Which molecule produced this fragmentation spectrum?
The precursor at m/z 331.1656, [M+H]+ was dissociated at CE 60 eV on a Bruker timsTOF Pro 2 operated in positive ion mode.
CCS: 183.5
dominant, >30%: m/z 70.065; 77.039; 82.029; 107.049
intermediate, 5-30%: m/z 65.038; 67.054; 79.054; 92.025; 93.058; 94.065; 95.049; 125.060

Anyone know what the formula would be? C18H22N2O4
Proposed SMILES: COc1cccc(OCCC(=O)N2CCCC2c2cc(C)no2)c1
